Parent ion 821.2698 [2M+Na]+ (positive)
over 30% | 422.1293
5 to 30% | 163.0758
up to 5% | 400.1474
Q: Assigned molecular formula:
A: C21H19F2N3O3
Q: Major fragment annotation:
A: 163.0758 C10H11O2+
Q: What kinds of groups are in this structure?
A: amide, benzene ring, pyrazole, aryl fluoride
Q: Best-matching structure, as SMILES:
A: Cc1cc(C(=O)NCc2ccc3c(c2)OCCCO3)nn1-c1c(F)cccc1F
Q: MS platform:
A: Bruker timsTOF Pro 2
Q: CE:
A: 40 eV
Q: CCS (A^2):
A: 284.0
